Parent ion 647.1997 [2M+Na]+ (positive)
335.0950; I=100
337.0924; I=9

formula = C16H16N4OS
instrument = Bruker timsTOF Pro 2
collision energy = 20 eV
ccs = 250.4
